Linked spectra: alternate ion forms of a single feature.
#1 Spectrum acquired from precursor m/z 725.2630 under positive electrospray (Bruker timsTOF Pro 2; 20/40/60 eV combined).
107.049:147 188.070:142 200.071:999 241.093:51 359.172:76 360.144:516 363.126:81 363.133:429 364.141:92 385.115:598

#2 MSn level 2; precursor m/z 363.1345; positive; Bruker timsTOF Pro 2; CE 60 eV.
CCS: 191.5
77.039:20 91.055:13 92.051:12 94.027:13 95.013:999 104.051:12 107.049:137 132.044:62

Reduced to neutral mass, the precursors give 362.1279 from 725.2630 as [2M+H]+, 362.1272 from 363.1345 as [M+H]+.
formula	C21H18N2O4
fragments	from the [M+H]+ precursor, 132.044 C8H6NO+, 107.049 C7H7O+, 95.013 C5H3O2+
smiles	O=C(Nc1ccc(CNC(=O)C2Cc3ccccc3O2)cc1)c1ccco1
